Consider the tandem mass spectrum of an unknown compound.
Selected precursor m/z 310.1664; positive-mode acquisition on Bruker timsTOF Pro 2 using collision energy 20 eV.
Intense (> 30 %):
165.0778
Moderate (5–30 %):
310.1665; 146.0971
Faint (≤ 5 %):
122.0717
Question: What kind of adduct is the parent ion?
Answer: [M+H]+
Question: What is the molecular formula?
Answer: C17H19N5O
Question: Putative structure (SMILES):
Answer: O=C(NCc1nnc2n1CCC2)N1CC=C(c2ccccc2)C1
Question: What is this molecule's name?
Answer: 3-phenyl-N-({5H,6H,7H-pyrrolo[2,1-c][1,2,4]triazol-3-yl}methyl)-2,5-dihydro-1H-pyrrole-1-carboxamide
